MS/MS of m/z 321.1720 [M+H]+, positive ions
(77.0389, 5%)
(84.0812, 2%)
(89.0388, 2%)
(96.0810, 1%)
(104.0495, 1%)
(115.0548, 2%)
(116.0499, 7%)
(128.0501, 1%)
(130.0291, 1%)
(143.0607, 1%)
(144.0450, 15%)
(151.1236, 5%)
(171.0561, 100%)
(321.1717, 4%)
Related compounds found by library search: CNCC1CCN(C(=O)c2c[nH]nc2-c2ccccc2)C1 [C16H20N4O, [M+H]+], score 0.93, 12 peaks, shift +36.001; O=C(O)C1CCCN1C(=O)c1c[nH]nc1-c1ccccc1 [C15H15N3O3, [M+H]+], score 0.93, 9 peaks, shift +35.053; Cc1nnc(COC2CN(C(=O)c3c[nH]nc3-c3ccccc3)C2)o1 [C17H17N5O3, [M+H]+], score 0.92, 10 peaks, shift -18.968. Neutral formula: C19H20N4O. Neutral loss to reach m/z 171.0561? C9H14N2. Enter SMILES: O=C(c1c[nH]nc1-c1ccccc1)N1CCC(n2cccc2)CC1. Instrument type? Bruker timsTOF Pro 2. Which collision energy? 20/40/60 eV combined. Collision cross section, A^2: 178.1.
